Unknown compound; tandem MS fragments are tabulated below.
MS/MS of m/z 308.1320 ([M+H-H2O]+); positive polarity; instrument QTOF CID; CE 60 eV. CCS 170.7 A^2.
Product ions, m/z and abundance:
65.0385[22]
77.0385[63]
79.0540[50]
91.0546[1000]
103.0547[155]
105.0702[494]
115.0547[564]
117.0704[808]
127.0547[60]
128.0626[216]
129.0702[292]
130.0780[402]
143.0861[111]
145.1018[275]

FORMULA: C17H16FN5O
SMILES: O=C(NCc1ccccn1)Nc1ccnn1Cc1ccccc1F
